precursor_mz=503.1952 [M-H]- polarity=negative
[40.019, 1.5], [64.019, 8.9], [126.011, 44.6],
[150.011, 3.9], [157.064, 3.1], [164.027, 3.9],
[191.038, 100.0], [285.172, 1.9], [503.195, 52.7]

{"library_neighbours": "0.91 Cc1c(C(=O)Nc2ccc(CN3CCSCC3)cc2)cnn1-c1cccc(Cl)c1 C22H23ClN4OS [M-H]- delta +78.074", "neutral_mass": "504.2041", "formula": "C27H29ClN6O2", "fragments": "191.038 C10H8ClN2-, 157.064 C9H7N3-, 64.019 C4H2N-", "class": "Anilides", "smiles": "Cc1c(C(=O)Nc2ccc(N3CCC(N4CCOCC4)CC3)c(C#N)c2)cnn1-c1ccc(Cl)cc1", "instrument": "Orbitrap ID-X, MSn scans merged into one pseudo-MS2", "collision_energy": "merged NCE 20/40/45/60"}
